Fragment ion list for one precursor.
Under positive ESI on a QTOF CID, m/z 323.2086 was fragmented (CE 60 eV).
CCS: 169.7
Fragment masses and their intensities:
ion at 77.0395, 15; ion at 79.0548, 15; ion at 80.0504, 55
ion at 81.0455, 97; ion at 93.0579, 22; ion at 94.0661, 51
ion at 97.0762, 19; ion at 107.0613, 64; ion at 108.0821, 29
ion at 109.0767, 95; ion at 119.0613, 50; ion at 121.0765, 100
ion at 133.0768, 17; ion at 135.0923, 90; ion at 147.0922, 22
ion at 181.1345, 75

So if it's [M+H]+, the molecule itself is 323.2086 - 1.0073 = 322.2013 Da.
Of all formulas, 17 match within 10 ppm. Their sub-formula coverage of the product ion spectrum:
C16H26N4O3 +2.6 ppm, 100%
C14H23FN8 -5.1 ppm, 100%
C21H26N2O -9.9 ppm, 100%
Candidates C16H26N4O3 and C14H23FN8 explain the spectrum equally; C16H26N4O3 is correct (+2.6 ppm, RDBE 6).
Fragments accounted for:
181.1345 C10H17N2O+, loss of C6H10N2O2
135.0923 C8H11N2+, loss of C8H16N2O3
121.0765 C7H9N2+, loss of C9H18N2O3
119.0613 C7H7N2+, loss of C9H20N2O3
109.0767 C6H9N2+, loss of C10H18N2O3
107.0613 C6H7N2+, loss of C10H20N2O3
94.0661 C6H8N+, loss of C10H19N3O3
81.0455 C4H5N2+, loss of C12H22N2O3
80.0504 C5H6N+, loss of C11H21N3O3
Likely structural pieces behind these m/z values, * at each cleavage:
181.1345 *C1CCCOC1c1ccnn1CC
109.0767 *C(*)c1ccnn1CC
107.0613 *C(*)c1ccnn1CC
81.0455 *Cn1nccc1*
So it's CCn1nccc1C1OCCCC1CNC(=O)NC1CCOC1, which fits C16H26N4O3.
